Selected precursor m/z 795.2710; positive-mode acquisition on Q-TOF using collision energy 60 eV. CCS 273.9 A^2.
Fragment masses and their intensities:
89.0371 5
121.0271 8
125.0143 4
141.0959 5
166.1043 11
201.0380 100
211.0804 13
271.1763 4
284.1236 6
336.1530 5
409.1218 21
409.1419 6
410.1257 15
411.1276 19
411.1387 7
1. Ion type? [2M+Na]+
2. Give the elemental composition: C21H23ClN2O3
3. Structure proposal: CN1CCOC2CN(C(=O)c3ccccc3OCc3ccc(Cl)cc3)CC21
